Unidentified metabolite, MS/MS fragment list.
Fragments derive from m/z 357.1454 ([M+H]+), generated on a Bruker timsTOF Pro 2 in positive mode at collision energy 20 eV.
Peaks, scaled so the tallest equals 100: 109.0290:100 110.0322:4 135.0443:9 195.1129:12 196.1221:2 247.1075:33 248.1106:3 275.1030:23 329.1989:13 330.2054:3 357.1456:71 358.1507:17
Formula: C19H20N2O5. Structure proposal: Cc1ccc(C(=O)N2CCN(C(=O)C3COc4ccccc4O3)CC2)o1.
